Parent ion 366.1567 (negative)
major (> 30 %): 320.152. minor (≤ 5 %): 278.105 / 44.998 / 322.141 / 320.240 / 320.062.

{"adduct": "[M+HCOO]-", "candidate_formulas": "C10H23N7O3S (+0.6 ppm), C10H20F5N5O (-0.9 ppm), C18H19N5O (-1.4 ppm), C10H21ClFN9 (-2.3 ppm); 11 CHNOPSFCl formulas within 5 ppm", "formula": "C18H19N5O", "fragments": "320.152 C18H18N5O-, 278.105 C15H12N5O-", "rdbe": "12", "smiles": "CC(C)n1ncnc1CNC(=O)c1cncc(-c2ccccc2)c1", "instrument": "Orbitrap ID-X", "collision_energy": "NCE 20%"}
